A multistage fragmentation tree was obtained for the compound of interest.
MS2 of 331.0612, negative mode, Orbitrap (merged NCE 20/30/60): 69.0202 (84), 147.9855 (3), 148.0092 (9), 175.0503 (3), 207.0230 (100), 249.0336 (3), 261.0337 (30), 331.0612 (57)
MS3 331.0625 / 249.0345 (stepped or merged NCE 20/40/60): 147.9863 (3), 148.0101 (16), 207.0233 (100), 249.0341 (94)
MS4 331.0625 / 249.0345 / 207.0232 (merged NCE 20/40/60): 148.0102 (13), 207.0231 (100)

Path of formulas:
C13H11N6O3S-, minus C2H2N4 gives C11H9N2O3S-, minus C2H2O gives C9H7N2O2S-
Adduct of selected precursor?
[M-H]-
Neutral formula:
C13H12N6O3S
Structure, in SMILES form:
s1c(NC(=O)CCn2cnnn2)nc2ccc(C(=O)OC)cc12
